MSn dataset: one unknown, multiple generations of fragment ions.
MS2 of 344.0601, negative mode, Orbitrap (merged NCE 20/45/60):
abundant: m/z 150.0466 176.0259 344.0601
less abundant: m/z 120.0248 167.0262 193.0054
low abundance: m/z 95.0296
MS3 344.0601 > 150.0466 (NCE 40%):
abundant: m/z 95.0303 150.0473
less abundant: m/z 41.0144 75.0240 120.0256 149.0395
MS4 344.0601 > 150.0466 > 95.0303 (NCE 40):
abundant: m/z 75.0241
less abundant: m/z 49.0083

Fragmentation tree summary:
C17H12ClFN3O2- -(C10H7ClO2)-> C7H5FN3- -(CHN3)-> C6H4F-
Q: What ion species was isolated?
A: [M-H]-
Q: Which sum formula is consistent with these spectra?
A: C17H13ClFN3O2
Q: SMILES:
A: O=C(Nc1n[nH]c2ccc(F)cc12)C1CCOc2ccc(Cl)cc21
